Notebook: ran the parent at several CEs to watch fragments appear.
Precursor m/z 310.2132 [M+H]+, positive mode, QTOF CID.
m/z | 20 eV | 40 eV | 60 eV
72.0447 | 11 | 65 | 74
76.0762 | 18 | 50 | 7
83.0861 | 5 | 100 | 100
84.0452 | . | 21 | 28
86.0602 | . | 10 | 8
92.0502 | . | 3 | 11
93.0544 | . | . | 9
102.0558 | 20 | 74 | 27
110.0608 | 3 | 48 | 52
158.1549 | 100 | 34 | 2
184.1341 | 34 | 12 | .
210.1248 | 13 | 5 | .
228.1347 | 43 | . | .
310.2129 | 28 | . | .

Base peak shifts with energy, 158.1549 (C9H20NO+) first, then 83.0861 (C6H11+) at the top of the ramp.
1. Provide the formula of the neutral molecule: C16H27N3O3
2. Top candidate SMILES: CCc1noc(C)c1NC(=O)N(CC(C)O)C1CCCCC1
